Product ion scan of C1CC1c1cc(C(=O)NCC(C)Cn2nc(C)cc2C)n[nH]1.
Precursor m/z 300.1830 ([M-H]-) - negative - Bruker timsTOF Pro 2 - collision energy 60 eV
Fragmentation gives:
# strong
65.0137 [C3HN2-] / 95.0613 [C5H7N2-] / 107.0611 [C6H7N2-]
CCS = 181.3
